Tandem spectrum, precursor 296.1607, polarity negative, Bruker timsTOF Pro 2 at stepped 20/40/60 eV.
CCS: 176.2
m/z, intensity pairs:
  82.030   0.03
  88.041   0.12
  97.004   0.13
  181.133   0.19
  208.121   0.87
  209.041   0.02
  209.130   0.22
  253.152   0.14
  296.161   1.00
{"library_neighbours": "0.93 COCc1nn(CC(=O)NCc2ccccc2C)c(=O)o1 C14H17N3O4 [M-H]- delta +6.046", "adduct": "[M-H]-", "candidate_formulas": "C14H23N3O4 (-3.0 ppm), C12H22F3N3O2 (+5.3 ppm), C17H25ClFN (+6.8 ppm), C11H24FN3O5 (-6.8 ppm), C15H21F2N3O (+9.1 ppm); 19 CHNOPSFCl formulas within 10 ppm", "formula": "C14H23N3O4", "groups": "amide, methoxy", "smiles": "COCc1nn(CC(=O)NC2CCCC(C)C2C)c(=O)o1"}
